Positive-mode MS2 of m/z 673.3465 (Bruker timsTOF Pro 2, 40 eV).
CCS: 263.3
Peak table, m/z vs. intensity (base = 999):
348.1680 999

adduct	[2M+Na]+
formula	C19H23N3O2
